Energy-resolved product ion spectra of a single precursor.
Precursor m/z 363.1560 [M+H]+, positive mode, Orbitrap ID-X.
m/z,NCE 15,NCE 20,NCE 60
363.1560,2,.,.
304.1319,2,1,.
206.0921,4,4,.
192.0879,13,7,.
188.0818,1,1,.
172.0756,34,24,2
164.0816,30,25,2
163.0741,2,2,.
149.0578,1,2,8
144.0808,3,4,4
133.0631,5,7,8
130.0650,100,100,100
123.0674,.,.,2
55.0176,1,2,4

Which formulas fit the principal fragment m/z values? 192.0879 C8H10N5O+, 172.0756 C11H10NO+, 130.0650 C9H8N+. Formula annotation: C19H18N6O2. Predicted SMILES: c1cc(NC(=O)CCc2c[nH]c3ccccc23)cc(-n2cnnn2)c1OC.
